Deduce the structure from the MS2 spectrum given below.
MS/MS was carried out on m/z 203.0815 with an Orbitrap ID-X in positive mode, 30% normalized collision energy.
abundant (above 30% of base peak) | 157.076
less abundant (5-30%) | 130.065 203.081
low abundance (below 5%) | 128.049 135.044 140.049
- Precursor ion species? [M+H]+
- So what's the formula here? C11H10N2O2
- What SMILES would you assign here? O=C(O)Cn1ccc(-c2ccccc2)n1
